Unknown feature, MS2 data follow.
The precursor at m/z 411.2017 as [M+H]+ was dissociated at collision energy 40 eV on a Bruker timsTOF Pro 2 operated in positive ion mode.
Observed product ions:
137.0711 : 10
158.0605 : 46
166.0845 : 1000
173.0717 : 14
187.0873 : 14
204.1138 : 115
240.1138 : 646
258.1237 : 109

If [M+H]+ is correct, the neutral compound is 411.2017 - 1.0073 = 410.1944 Da.
Accurate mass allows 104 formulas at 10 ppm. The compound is C20H25F3N4O2 (+3.6 ppm, 9 rings plus double bonds).
Here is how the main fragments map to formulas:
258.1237 C14H16N3O2+, loss of C6H10F3N
166.0845 C7H11F3N+, loss of C13H15N3O2
158.0605 C10H8NO+, loss of C10H18F3N3O
Pretty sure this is Cc1c(NC(=O)CCN2CCCC(C(F)(F)F)C2)c(=O)n(-c2ccccc2)n1C - formula checks out as C20H25F3N4O2.
